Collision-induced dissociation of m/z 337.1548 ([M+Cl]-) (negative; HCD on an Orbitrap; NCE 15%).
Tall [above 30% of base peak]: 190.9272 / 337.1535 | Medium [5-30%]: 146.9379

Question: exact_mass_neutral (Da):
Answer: 302.1855
Question: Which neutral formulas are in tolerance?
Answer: C15H22N6O (-0.4 ppm), C7H24ClFN10 (-1.3 ppm), C10H22F4N6 (+3.9 ppm), C14H26F4O2 (-4.9 ppm); 9 CHNOPSFCl formulas within 5 ppm
Question: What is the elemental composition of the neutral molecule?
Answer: C15H22N6O
